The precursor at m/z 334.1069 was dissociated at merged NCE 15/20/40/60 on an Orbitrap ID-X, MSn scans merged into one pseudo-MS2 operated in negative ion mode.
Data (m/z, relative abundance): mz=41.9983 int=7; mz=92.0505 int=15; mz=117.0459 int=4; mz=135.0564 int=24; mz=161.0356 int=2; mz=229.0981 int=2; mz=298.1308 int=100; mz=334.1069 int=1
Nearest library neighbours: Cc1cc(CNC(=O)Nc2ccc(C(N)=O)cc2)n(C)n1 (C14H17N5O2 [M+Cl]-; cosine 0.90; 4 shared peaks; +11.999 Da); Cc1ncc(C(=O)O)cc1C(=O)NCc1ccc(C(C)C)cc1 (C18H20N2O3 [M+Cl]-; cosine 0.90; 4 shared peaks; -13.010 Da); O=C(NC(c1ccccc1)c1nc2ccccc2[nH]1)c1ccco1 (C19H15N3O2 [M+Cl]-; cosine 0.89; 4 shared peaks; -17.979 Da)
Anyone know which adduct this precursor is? [M+Cl]-
Give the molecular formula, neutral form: C15H17N5O2
Assign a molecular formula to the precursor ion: C15H17ClN5O2-
Determine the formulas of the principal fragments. 298.1308 C15H16N5O2-, 135.0564 C7H7N2O-, 117.0459 C7H5N2-, 92.0505 C6H6N-, 41.9983 CNO-
Translate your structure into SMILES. Cn1nnc2c1CC(C(=O)Nc1ccc(C(N)=O)cc1)CC2
